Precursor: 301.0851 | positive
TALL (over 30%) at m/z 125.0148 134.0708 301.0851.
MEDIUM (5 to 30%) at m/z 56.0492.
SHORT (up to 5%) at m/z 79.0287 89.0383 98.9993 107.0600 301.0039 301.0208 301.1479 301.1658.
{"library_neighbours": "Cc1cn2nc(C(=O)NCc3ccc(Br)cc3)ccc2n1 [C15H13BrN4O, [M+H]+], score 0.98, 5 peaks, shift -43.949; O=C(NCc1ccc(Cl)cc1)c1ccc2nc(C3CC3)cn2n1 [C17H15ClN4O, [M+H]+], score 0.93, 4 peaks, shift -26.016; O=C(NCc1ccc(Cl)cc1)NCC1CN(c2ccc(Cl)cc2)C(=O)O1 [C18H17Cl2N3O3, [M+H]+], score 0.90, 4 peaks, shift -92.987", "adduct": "[M+H]+", "candidate_formulas": "C15H13ClN4O (+0.1 ppm), C11H18ClFO6 (+0.8 ppm), C20H12O3 (-2.7 ppm); 25 CHNOPSFCl formulas within 5 ppm", "formula": "C15H13ClN4O", "smiles": "c1(C(=O)NCc2ccccc2Cl)ccc2nc(C)cn2n1", "name": "N-[(2-chlorophenyl)methyl]-2-methylimidazo[1,2-b]pyridazine-6-carboxamide", "instrument": "Orbitrap ID-X", "collision_energy": "merged NCE 20/45/60"}
